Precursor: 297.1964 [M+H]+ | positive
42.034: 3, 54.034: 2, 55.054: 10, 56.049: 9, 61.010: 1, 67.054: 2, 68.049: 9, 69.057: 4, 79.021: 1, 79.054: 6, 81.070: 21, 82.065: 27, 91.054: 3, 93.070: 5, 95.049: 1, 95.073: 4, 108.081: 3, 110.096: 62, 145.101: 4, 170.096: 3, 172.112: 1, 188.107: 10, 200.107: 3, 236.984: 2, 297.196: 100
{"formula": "C19H24N2O", "precursor_ion": "C19H25N2O+", "name": "Palonosetron", "smiles": "O=C1c2cccc3c2C(CCC3)CN1C1CN2CCC1CC2", "instrument": "Orbitrap ID-X", "collision_energy": "merged NCE 20/60"}
